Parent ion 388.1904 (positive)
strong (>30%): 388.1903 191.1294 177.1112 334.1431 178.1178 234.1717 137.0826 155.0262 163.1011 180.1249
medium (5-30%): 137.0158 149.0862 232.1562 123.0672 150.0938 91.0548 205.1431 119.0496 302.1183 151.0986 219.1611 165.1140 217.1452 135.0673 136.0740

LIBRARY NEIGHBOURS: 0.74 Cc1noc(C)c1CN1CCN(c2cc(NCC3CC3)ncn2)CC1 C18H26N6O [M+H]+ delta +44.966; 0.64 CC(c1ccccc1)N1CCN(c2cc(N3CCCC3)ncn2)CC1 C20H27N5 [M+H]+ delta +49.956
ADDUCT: [M+H]+
NEUTRAL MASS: 387.1826
CANDIDATE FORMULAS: C20H26ClN5O (+1.4 ppm), C17H29F4NO2S (-6.2 ppm), C17H30ClN5OS (-7.3 ppm); 77 CHNOPSFCl formulas within 10 ppm
FORMULA: C20H26ClN5O
NAME: 2-(4-chlorophenyl)-2-(4-{6-[(cyclopropylmethyl)amino]pyrimidin-4-yl}piperazin-1-yl)ethan-1-ol
SMILES: OCC(c1ccc(Cl)cc1)N1CCN(c2cc(NCC3CC3)ncn2)CC1
INSTRUMENT: Bruker timsTOF Pro 2
COLLISION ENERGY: 40 eV
CCS: 206.3
